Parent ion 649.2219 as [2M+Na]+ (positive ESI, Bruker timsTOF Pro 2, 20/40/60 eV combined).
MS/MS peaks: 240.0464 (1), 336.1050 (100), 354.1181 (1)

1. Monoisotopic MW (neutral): 313.1150
2. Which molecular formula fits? C13H14F3N5O
3. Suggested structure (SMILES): Cc1cc(NC2C=CC(CO)C2)n2nc(C(F)(F)F)nc2n1
